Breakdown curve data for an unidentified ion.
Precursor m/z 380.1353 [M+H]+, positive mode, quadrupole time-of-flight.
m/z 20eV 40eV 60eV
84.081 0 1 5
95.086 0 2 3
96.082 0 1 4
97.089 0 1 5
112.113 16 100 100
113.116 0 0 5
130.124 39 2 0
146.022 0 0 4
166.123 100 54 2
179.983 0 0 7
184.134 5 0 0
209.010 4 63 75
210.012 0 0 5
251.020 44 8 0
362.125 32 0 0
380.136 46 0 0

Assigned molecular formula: C16H21ClF3N3O2. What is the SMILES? CC(C)(O)C1CCCN1C(=O)CCNc1ncc(C(F)(F)F)cc1Cl.
